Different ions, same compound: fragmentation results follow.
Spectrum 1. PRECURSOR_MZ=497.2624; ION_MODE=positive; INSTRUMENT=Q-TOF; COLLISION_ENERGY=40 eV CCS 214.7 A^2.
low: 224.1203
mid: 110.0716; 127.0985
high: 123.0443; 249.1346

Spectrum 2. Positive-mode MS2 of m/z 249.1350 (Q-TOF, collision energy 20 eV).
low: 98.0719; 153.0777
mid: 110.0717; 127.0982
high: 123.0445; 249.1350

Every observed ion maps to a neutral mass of 248.1276 from 497.2624 as [2M+H]+, 248.1277 from 249.1350 as [M+H]+.
Identify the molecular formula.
C12H16N4O2
Fragmentation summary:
from the [2M+H]+ precursor, 249.1346 C12H17N4O2+, 127.0985 C5H11N4+, 123.0443 C7H7O2+, 110.0716 C5H8N3+
Structural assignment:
Cc1coc(C)c1C(=O)NCc1nnc(C)n1C
